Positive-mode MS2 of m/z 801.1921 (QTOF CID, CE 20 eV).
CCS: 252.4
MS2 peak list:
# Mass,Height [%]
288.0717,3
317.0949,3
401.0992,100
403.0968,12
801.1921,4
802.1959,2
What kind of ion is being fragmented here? [2M+H]+. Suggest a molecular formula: C20H20N2O3S2. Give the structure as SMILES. Cc1ccc(S(=O)(=O)NCc2ccccc2)cc1C(=O)NCc1cccs1. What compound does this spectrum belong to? 5-(benzylsulfamoyl)-2-methyl-N-[(thiophen-2-yl)methyl]benzamide.
